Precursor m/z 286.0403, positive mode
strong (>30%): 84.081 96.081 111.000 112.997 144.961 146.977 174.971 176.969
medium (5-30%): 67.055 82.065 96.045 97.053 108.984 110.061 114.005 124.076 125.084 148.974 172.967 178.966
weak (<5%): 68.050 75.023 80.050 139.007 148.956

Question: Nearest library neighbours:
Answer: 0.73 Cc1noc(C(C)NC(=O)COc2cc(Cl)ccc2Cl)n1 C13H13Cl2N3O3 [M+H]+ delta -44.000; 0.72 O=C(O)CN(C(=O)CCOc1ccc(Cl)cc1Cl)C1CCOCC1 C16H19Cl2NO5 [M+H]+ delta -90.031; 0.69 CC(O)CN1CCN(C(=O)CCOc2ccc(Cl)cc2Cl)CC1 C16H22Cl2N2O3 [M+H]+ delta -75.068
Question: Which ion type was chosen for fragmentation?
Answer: [M+H-H2O]+
Question: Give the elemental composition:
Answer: C13H15Cl2NO3
Question: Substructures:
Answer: amide, alcohol, benzene ring, aryl chloride
Question: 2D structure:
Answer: O=C(COc1ccc(Cl)cc1Cl)NCC1(CO)CC1
Question: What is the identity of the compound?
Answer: 2-(2,4-dichlorophenoxy)-N-{[1-(hydroxymethyl)cyclopropyl]methyl}acetamide
Question: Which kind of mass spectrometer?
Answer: Bruker timsTOF Pro 2
Question: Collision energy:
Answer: 40 eV
Question: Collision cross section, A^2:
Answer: 163.2
